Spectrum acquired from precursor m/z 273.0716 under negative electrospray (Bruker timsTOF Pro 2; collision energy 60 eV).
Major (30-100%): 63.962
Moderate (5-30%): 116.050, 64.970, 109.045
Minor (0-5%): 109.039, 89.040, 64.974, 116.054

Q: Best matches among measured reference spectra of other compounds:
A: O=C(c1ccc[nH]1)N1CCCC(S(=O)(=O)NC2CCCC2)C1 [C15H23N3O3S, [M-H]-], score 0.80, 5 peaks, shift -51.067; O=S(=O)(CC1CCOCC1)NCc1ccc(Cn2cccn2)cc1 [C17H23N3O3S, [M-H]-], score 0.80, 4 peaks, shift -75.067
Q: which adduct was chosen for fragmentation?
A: [M-H]-
Q: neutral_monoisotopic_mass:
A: 274.0787
Q: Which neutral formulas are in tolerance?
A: C11H15FN2O3S (+0.5 ppm), C7H15FN2O8 (-8.6 ppm), C11H10N6O3 (-9.3 ppm); 41 CHNOPSFCl formulas within 10 ppm
Q: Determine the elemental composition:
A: C11H15FN2O3S
Q: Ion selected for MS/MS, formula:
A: C11H14FN2O3S-
Q: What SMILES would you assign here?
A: CCNC(=O)CNS(=O)(=O)Cc1ccccc1F
Q: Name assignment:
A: N-ethyl-2-[(2-fluorophenyl)methanesulfonamido]acetamide
